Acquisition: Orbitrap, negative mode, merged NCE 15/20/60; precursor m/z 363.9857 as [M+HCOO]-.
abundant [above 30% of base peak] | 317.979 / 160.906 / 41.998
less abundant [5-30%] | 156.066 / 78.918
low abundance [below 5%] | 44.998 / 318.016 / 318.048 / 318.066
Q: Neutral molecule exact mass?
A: 318.9878
Q: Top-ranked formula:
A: C11H14BrNO3S
Q: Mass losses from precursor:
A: CH2O2 (formic acid from the adduct) to 317.979
Q: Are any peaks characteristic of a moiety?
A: 78.918 = bromide; 41.998 = cyanate
Q: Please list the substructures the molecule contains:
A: amide; alcohol; thiophene; aryl bromide
Q: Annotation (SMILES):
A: c1(Br)csc(C(=O)NCC2(O)CCOCC2)c1
